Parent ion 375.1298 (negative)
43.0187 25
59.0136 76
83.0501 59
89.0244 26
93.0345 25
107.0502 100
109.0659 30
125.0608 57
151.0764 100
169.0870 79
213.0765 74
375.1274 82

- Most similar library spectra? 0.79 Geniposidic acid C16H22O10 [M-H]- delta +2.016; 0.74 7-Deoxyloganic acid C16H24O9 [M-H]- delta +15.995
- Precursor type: [M-H]-
- What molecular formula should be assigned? C16H24O10
- Identify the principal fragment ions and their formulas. 213.0765 C10H13O5-, 169.0870 C9H13O3-, 151.0764 C9H11O2-, 107.0502 C7H7O-, 59.0136 C2H3O2-
- Telltale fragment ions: 59.0136 = acetate or sugar cross-ring ion
- Biosynthetic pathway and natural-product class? Terpenoids > Monoterpenoids
- Which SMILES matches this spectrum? CC1(O)CCC2C(C(=O)O)=COC(OC3OC(CO)C(O)C(O)C3O)C21
- Which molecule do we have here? Mussaenosidic acid
- Taxonomic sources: Cistanche tubulosa, Cistanche phelypaea and 14 more
- Instrument: Orbitrap ID-X, MSn scans merged into one pseudo-MS2
- Collision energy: merged NCE 20/30/40/60
